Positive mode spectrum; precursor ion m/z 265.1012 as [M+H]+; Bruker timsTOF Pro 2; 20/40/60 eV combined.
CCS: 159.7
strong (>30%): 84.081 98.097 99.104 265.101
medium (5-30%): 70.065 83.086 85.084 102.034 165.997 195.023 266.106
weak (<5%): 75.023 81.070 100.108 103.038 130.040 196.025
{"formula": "C13H16N2O2S", "precursor_ion": "C13H17N2O2S+", "diagnostic_ions": "84.081 = tetrahydropyridinium (piperidine type)", "smiles": "CC1CCCN(S(=O)(=O)c2cccc(C#N)c2)C1"}
